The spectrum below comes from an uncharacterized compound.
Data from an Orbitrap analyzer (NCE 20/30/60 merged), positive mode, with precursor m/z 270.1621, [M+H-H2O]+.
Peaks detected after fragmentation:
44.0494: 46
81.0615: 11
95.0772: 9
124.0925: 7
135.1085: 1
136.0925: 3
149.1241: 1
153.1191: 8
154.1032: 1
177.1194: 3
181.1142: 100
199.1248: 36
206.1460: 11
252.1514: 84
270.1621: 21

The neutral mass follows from [M+H-H2O]+ as 270.1621 + 17.0033 = 287.1654 Da.
The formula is C11H22BN3O5 (+0.5 ppm, RDBE 3).
Product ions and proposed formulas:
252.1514 C11H19BN3O3+, loss of water (H2O)
206.1460 C10H17BN3O+, loss of CH4O3
199.1248 C8H16BN2O3+, loss of C3H5NO
181.1142 C8H14BN2O2+, loss of C3H7NO2
44.0494 C2H6N+, loss of C9H15BN2O4
The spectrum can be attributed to Numidargistat, C11H22BN3O5, CC(N)C(=O)N1CC(CCCB(O)O)C(N)(C(=O)O)C1.
